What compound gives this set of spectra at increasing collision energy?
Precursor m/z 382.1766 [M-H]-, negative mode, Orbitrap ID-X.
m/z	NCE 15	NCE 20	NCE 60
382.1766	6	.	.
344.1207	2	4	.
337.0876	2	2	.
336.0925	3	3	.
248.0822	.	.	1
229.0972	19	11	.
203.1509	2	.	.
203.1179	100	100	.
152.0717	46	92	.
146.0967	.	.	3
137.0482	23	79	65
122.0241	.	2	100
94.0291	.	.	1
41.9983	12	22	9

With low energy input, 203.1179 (C12H15N2O-) is the prominent product ion; with high energy input, 122.0241 (C6H4NO2-) is.
Fragment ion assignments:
229.0972 C13H13N2O2-, 203.1179 C12H15N2O-, 152.0717 C8H10NO2-, 137.0482 C7H7NO2-, 122.0241 C6H4NO2-, 41.9983 CNO-
Empirical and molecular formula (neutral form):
C21H25N3O4
Annotated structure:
COc1ccc(NC(=O)NCC2CC(=O)N(c3ccc(C)cc3)C2)cc1OC
